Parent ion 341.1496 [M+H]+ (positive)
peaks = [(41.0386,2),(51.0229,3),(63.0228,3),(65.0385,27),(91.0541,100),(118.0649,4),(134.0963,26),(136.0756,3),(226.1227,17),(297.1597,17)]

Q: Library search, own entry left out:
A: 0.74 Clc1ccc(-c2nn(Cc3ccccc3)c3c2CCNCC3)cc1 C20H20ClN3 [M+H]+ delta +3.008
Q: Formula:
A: C19H20N2O4
Q: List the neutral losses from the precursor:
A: CO2 (carbon dioxide) to 297.1597
Q: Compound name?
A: [1-(2-oxo-2-phenyl-ethylcarbamoyl)-ethyl]-carbamic acid benzyl ester
Q: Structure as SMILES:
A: CC(NC(=O)OCc1ccccc1)C(=O)NCC(=O)c1ccccc1
Q: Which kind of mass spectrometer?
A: Orbitrap ID-X, MSn scans merged into one pseudo-MS2
Q: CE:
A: NCE 15/20/40/60 merged
